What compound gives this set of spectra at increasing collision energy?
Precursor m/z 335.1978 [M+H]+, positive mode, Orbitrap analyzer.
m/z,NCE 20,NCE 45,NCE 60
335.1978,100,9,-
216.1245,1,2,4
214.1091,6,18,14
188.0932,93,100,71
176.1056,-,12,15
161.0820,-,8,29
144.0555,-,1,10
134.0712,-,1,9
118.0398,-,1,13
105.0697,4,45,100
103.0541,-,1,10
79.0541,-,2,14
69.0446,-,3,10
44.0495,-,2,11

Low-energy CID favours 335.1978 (C19H23N6+), whereas high-energy CID favours 105.0697 (C8H9+).
Question: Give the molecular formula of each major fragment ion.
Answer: 214.1091 C11H12N5+; 188.0932 C9H10N5+; 176.1056 C9H12N4+; 161.0820 C8H9N4+; 144.0555 C8H6N3+; 118.0398 C6H4N3+; 105.0697 C8H9+; 79.0541 C6H7+
Question: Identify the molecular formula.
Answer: C19H22N6
Question: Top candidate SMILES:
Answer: c1ccc(CCN2CCN(c3cc(-n4ccnc4)ncn3)CC2)cc1
